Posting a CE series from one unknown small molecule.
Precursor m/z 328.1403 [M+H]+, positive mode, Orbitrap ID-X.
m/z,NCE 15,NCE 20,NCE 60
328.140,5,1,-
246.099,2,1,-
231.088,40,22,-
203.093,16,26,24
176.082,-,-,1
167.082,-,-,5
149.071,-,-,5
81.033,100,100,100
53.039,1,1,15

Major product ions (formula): 231.088 C11H11N4O2+; 203.093 C10H11N4O+; 81.033 C5H5O+; 53.039 C4H5+. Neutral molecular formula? C16H17N5O3. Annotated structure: O=C(Cn1ncn2nc3c(c2c1=O)CCCC3)NCc1ccco1.
